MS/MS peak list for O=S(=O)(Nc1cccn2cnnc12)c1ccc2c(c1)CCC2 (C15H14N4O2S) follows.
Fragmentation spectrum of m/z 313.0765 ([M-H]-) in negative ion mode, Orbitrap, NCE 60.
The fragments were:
63.9618; 0.76 / 93.0200; 0.21 / 105.0326; 0.77 / 132.0434; 0.30 / 132.0560; 0.42 / 133.0512; 1.00 / 181.0319; 0.84 / 197.1073; 0.26
